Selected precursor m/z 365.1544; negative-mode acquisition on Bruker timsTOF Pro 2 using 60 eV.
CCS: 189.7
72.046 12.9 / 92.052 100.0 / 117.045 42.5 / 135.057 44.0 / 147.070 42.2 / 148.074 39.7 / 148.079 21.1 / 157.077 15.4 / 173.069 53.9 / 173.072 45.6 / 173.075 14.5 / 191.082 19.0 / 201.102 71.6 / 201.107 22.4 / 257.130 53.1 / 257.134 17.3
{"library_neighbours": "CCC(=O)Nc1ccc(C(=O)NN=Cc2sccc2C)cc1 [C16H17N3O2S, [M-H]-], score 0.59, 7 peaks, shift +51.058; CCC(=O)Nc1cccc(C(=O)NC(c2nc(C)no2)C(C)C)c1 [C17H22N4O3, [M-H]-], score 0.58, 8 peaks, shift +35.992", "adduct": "[M+HCOO]-", "formula": "C17H24N2O2S", "fragments": "257.130 C15H17N2O2-; 201.102 C12H13N2O-; 92.052 C6H6N-", "smiles": "CCSC1CCCC1NC(=O)c1cccc(NC(=O)CC)c1"}
